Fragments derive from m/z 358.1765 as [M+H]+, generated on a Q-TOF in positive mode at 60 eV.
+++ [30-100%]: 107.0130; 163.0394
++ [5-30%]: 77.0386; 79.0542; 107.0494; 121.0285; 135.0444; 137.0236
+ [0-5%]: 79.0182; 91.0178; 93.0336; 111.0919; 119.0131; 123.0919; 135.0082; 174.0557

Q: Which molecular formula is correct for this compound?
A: C19H23N3O4
Q: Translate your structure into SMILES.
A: Cc1nn(C)c(C)c1C1OCCC1NC(=O)c1cccc2c1OCCO2
Q: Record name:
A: N-[(2R,3S)-2-(1,3,5-trimethyl-1H-pyrazol-4-yl)oxolan-3-yl]-2,3-dihydro-1,4-benzodioxine-5-carboxamide
